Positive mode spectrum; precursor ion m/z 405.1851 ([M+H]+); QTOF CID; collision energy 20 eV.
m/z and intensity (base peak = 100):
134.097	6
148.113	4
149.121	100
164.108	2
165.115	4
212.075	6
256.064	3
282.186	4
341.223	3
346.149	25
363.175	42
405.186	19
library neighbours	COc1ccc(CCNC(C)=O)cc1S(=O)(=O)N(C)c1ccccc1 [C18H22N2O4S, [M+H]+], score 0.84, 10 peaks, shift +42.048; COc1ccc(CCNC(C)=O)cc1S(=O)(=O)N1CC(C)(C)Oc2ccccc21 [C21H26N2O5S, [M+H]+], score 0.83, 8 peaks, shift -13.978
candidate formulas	C21H28N2O4S (+2.1 ppm), C14H25FN8O3S (+5.9 ppm), C21H31ClF2OS (+6.4 ppm), C18H24N6O5 (-7.4 ppm); 124 CHNOPSFCl formulas within 10 ppm
formula	C21H28N2O4S
fragments	363.175 C19H27N2O3S+; 346.149 C19H24NO3S+; 256.064 C11H14NO4S+; 212.075 C10H14NO2S+; 165.115 C10H15NO+; 149.121 C10H15N+; 148.113 C10H14N+; 134.097 C9H12N+
smiles	CCc1cccc(CC)c1NS(=O)(=O)c1cc(CCNC(C)=O)ccc1OC
